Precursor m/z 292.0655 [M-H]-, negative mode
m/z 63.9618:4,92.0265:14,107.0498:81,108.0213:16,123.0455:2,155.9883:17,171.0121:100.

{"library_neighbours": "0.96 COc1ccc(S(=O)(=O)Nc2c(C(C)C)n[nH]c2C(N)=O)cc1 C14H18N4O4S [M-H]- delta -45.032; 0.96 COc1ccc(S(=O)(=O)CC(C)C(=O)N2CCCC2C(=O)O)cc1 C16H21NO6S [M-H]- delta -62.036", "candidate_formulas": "C14H15NO4S (+2.0 ppm), C17H12ClN3 (+2.7 ppm), C6H11F4N5O4 (-6.6 ppm), C13H18Cl2FNO (-7.4 ppm); 41 CHNOPSFCl formulas within 10 ppm", "formula": "C14H15NO4S", "fragments": "171.0121 C7H7O3S-, 155.9883 C6H4O3S-, 107.0498 C7H7O-, 92.0265 C6H4O-, 63.9618 O2S-", "smiles": "c1cc(S(=O)(=O)Nc2ccc(C)cc2O)ccc1OC", "name": "N-(2-hydroxy-4-methylphenyl)-4-methoxybenzene-1-sulfonamide", "instrument": "Bruker timsTOF Pro 2", "collision_energy": "40 eV", "ccs": "166.9"}
